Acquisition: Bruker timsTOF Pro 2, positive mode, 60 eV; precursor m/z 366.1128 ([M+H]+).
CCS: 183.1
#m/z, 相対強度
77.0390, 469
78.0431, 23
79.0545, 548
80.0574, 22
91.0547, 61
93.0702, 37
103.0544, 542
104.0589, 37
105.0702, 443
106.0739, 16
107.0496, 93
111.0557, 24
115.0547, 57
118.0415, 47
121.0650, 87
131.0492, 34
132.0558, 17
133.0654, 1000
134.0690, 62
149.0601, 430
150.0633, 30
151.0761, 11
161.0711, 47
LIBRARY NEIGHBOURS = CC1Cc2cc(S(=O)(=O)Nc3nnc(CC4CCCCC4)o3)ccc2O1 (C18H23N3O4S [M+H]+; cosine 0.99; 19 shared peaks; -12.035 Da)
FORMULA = C16H19N3O5S
PRECURSOR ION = C16H20N3O5S+
FRAGMENTS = 133.0654 C9H9O+; 103.0544 C8H7+; 79.0545 C6H7+
DIAGNOSTIC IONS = 91.0547 = benzyl/tropylium, 77.0390 = phenyl
SMILES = Cc1nnc(C2CN(S(=O)(=O)c3ccc4c(c3)CC(C)O4)CCO2)o1
